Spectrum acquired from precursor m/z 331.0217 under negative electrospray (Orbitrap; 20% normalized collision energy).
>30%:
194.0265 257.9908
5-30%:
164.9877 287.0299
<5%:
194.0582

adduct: [M-H]-
neutral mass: 332.0289
formula: C15H12N2O3S2
smiles: O=C(O)c1cccnc1Sc1nc2ccc(OCC)cc2s1
name: 2-[(6-ethoxy-1,3-benzothiazol-2-yl)sulfanyl]nicotinic acid
